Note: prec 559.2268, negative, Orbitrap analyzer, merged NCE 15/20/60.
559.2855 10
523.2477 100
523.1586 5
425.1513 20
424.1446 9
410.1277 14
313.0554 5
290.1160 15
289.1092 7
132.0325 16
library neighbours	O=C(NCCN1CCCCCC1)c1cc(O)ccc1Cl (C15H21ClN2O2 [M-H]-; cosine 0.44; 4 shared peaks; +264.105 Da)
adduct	[M+Cl]-
formula	C27H36N6O3S
fragments	523.2477 C27H35N6O3S-, 424.1446 C21H22N5O3S-, 289.1092 C17H13N4O-
class	Benzenesulfonamides
groups	tertiary amine, aniline nitrogen, sulfonamide, benzene ring, pyrrolidine, pyrimidine
smiles	Cc1cnc(Nc2ccc(OCCN3CCCC3)cc2)nc1Nc1cccc(S(=O)(=O)NC(C)(C)C)c1
name	Fedratinib
